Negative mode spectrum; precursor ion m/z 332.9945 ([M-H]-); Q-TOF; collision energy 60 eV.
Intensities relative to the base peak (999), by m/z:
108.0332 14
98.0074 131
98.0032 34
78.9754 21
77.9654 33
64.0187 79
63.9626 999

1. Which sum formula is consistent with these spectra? C12H12ClFN2O2S2
2. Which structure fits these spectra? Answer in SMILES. Cc1cnc(CNS(=O)(=O)Cc2ccc(F)c(Cl)c2)s1
3. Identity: 1-(3-chloro-4-fluorophenyl)-N-[(5-methyl-1,3-thiazol-2-yl)methyl]methanesulfonamide
